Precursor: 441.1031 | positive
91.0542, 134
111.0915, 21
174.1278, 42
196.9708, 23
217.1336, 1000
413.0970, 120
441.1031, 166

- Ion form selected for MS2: [M+H]+
- Suggest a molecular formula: C20H21BrN6O
- What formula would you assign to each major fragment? 217.1336 C13H17N2O+; 174.1278 C12H16N+; 91.0542 C7H7+
- Hallmark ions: 91.0542 = benzyl/tropylium
- Which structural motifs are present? amide; tertiary amine; benzene ring; piperidine; aryl bromide
- Translate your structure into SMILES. Brc1ccc(-n2nnc(C(=O)NC3CCN(Cc4ccccc4)CC3)n2)cc1
- MS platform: Orbitrap ID-X
- Which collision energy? NCE 20
